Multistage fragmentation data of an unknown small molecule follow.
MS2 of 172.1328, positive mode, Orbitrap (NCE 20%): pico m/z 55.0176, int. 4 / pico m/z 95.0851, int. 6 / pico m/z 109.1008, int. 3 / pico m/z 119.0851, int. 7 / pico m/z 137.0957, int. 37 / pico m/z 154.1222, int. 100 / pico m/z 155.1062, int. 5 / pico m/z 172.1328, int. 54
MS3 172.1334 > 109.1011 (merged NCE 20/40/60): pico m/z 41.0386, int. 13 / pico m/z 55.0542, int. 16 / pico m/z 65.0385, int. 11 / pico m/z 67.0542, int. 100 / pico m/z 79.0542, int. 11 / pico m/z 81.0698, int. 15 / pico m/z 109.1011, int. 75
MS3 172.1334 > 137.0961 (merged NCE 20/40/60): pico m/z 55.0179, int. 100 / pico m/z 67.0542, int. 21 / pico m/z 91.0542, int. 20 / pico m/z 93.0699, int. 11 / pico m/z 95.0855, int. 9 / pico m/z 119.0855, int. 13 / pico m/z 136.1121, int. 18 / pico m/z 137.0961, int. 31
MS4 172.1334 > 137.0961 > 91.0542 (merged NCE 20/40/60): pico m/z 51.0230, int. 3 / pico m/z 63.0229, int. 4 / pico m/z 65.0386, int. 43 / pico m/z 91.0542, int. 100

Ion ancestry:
C9H18NO2+ -(CH5NO2)-> C8H13+
C9H18NO2+ -(H5NO)-> C9H13O+ -(C2H6O)-> C7H7+
Adduct: [M+H]+
Formula: C9H17NO2
Class: Carboxylic acids and derivatives / Amino acids, peptides, and analogues
Smiles: NCC1(CC(=O)O)CCCCC1
Name: gabapentin
